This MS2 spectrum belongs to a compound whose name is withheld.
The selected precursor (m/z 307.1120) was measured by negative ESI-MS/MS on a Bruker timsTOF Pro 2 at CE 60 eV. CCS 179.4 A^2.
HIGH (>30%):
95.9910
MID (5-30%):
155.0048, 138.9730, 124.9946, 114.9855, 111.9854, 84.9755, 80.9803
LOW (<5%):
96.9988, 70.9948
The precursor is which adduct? [M-H]-
Q: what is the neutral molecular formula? C15H20N2O3S
Connectivity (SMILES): COC(=O)c1csc(NC(=O)N2CCCC2C2CCC2)c1
